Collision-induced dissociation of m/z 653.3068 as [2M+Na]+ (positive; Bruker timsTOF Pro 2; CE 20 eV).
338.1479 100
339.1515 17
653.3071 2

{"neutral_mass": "315.1583", "formula": "C17H21N3O3", "fragments": "338.1479 C17H21N3NaO3+"}
